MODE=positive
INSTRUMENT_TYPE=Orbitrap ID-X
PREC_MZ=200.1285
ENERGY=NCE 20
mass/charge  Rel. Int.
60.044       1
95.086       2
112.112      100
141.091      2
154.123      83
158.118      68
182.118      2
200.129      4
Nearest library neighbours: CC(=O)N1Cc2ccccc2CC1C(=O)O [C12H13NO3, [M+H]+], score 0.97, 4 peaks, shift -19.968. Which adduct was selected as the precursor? [M+H]+. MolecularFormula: C10H17NO3. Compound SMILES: CC(=O)NC1(C(=O)O)CCCCCC1.
